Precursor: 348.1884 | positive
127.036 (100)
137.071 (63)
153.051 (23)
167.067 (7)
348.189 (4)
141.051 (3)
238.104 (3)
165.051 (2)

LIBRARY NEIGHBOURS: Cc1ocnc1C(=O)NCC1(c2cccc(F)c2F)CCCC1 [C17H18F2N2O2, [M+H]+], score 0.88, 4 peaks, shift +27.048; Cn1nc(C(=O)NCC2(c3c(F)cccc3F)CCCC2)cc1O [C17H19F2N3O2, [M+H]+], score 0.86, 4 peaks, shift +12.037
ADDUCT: [M+H]+
FORMULA: C19H23F2N3O
PRECURSOR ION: C19H24F2N3O+
FRAGMENTS: 238.104 C13H14F2NO+, 167.067 C10H9F2+, 153.051 C9H7F2+, 141.051 C8H7F2+, 137.071 C7H9N2O+, 127.036 C7H5F2+
SMILES: Cc1nn(C)c(C)c1C(=O)N1CCC(Cc2ccc(F)c(F)c2)CC1
INSTRUMENT: Bruker timsTOF Pro 2
COLLISION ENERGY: 40 eV
CCS: 188.1
